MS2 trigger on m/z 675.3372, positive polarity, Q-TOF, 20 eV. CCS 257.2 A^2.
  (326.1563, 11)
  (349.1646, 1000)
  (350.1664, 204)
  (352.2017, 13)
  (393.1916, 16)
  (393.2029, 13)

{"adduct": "[2M+Na]+", "neutral_mass": "326.1743", "formula": "C18H22N4O2"}
